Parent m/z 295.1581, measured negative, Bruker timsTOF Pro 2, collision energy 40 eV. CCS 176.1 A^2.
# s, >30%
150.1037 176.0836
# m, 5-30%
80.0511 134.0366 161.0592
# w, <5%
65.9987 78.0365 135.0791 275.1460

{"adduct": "[M-H]-", "formula": "C14H21FN4O2", "name": "N-(6-tert-butylpyridazin-3-yl)-3-fluoro-3-(hydroxymethyl)pyrrolidine-1-carboxamide", "smiles": "CC(C)(C)c1ccc(NC(=O)N2CCC(F)(CO)C2)nn1"}
